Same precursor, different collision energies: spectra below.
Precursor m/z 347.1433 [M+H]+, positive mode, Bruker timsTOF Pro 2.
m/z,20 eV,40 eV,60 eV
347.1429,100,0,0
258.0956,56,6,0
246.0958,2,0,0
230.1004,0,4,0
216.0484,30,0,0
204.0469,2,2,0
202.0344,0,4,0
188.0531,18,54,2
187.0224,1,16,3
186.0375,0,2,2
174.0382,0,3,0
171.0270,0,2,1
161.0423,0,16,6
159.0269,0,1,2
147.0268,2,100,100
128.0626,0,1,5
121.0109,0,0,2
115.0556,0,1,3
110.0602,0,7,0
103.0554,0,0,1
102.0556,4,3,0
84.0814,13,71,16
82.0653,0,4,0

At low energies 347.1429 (C18H23N2O3S+) dominates the spectrum; 147.0268 (C9H7S+) does so at high energies.
{"fragments": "258.0956 C15H16NOS+; 216.0484 C12H10NOS+; 188.0531 C11H10NS+; 187.0224 C11H7OS+; 147.0268 C9H7S+; 84.0814 C5H10N+", "formula": "C18H22N2O3S", "smiles": "CN(CC(=O)O)C1CCN(C(=O)Cc2csc3ccccc23)CC1", "name": "2-({1-[2-(1-benzothiophen-3-yl)acetyl]piperidin-4-yl}(methyl)amino)acetic acid"}
